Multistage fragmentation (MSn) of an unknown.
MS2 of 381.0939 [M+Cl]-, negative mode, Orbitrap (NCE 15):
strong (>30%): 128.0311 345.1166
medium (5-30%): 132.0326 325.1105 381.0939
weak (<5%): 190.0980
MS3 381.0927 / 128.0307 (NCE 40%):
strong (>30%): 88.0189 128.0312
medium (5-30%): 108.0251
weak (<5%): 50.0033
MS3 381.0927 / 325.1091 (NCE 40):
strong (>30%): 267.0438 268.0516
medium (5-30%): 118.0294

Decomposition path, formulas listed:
C17H16ClF2N4O2-, minus ClFH2 gives C17H14FN4O2-
1. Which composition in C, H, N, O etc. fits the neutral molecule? C17H16F2N4O2
2. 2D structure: O=C(Nc1ccc2onc(CN(C)C)c2c1)Nc1c(F)cccc1F
